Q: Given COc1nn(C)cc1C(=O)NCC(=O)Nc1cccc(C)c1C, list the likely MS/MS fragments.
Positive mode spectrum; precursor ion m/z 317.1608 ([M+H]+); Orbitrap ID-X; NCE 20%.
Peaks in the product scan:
mz,intensity
139.0502,84
168.0768,49
196.0717,100
